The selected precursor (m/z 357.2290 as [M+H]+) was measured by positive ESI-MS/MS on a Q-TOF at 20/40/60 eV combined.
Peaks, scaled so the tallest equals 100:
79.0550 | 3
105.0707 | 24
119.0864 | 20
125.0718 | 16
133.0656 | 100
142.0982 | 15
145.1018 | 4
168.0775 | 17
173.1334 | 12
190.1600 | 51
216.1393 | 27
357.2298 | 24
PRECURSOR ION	C20H29N4O2+
FORMULA	C20H28N4O2
GROUPS	urea; benzene ring; piperidine
SMILES	Cc1noc(CCCNC(=O)N2CCCCC2c2cccc(C)c2C)n1
NAME	2-(2,3-dimethylphenyl)-N-[3-(3-methyl-1,2,4-oxadiazol-5-yl)propyl]piperidine-1-carboxamide
